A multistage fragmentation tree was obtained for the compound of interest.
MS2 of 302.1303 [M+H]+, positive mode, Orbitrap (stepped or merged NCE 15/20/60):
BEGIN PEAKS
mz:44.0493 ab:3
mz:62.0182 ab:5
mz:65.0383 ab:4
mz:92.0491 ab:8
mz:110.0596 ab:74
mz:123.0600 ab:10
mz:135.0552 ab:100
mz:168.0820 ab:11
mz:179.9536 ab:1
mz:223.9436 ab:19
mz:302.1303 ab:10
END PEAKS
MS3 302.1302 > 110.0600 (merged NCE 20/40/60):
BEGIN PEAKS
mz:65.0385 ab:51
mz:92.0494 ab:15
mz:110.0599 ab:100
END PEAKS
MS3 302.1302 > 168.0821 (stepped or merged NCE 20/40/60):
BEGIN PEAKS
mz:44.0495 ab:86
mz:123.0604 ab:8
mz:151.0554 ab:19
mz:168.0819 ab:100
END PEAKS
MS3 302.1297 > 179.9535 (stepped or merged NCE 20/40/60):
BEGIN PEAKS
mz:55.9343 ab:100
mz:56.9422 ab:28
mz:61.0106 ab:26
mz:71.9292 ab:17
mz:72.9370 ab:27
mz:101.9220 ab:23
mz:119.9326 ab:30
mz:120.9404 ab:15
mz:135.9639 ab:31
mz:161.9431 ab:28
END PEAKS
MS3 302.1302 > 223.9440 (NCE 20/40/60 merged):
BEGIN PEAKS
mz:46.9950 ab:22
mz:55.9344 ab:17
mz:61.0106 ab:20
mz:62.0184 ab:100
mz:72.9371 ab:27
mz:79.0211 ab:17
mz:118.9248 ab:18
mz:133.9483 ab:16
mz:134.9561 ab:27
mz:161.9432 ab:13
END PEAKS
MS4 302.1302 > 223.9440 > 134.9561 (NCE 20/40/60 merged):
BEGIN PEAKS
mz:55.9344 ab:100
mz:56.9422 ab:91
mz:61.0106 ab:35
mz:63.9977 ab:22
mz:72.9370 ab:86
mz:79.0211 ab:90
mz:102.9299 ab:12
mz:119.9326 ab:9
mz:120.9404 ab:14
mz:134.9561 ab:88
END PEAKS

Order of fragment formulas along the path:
C16H17FN3O2+ -(C7H6N2O)-> C9H11FNO+
1. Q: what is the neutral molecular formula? C16H16FN3O2
2. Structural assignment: O=C(NCc1ccccn1)N1CCOc2cccc(F)c2C1
